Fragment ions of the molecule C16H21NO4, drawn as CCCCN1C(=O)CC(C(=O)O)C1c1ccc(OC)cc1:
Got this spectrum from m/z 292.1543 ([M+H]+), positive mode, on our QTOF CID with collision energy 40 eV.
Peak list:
91.0543 356 C7H7+
115.0544 173 C9H7+
117.0703 163 C9H9+
119.0863 101 C9H11+
121.0648 169 C8H9O+
132.0573 351 C9H8O+
134.0727 182 C9H10O+
145.0652 502 C10H9O+
147.0808 999 C10H11O+
160.0521 118 C10H8O2+
163.0756 91 C10H11O2+
173.0598 394 C11H9O2+
